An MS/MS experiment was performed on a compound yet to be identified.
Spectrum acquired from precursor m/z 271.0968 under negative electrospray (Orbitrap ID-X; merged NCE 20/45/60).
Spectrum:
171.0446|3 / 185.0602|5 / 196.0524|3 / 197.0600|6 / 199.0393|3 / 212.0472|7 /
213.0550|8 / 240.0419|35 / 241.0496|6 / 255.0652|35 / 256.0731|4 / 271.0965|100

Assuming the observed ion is [M-H]-, M is 271.0968 + 1.0073 = 272.1041 Da.
Candidates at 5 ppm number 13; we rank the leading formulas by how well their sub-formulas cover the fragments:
C16H16O4 -2.9 ppm, 100%
C7H18FN4O4P -3.3 ppm, 100%
C8H18ClFN4O3 -3.9 ppm, 91%
C14H18F2OS -2.1 ppm, 85%
C8H20N2O6S -0.5 ppm, 39%
Rather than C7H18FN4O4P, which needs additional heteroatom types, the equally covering C16H16O4 is selected (-2.9 ppm, RDBE 9).
Fragments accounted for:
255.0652 C15H11O4-, loss of CH4
241.0496 C14H9O4-, loss of C2H6
240.0419 C14H8O4-, loss of C2H7
213.0550 C13H9O3-, loss of C3H6O
212.0472 C13H8O3-, loss of C3H7O
Substructure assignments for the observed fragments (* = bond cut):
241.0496 *Oc1cc(C=Cc2ccc(O)c(O)c2)cc(O*)c1
240.0419 *Oc1cc(C=Cc2ccc(O)c(O)c2)cc(O*)c1
Identity: 3'-Hydroxypterostilbene, C16H16O4, structure COc1cc(C=Cc2ccc(O)c(O)c2)cc(OC)c1.
Q: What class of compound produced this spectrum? Phenylpropanoids and polyketides / Stilbenes
Biological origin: Sphaerophysa salsula
